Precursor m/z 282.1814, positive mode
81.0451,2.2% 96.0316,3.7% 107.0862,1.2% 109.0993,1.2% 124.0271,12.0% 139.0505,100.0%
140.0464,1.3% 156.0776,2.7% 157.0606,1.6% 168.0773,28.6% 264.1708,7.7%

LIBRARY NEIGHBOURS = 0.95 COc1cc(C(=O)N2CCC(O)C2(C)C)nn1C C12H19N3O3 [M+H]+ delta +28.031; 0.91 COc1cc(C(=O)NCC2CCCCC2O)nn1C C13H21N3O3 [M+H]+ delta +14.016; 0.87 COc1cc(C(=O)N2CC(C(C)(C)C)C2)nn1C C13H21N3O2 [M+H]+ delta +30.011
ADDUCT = [M+H]+
FORMULA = C14H23N3O3
NEUTRAL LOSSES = H2O (water) to 264.1708
SMILES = COc1cc(C(=O)NCC2(O)CCCC2(C)C)nn1C
INSTRUMENT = Bruker timsTOF Pro 2
COLLISION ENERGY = stepped 20/40/60 eV
CCS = 270.4
